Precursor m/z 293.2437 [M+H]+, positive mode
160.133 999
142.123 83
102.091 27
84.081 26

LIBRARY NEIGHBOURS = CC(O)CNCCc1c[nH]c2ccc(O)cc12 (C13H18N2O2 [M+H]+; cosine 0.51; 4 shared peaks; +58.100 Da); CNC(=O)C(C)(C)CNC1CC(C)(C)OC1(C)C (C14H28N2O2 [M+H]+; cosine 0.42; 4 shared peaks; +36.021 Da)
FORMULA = C14H32N2O4
SMILES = CC(O)CN(CCN(CC(C)O)CC(C)O)CC(C)O
INSTRUMENT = Orbitrap ID-X
COLLISION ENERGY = 30% (normalized)
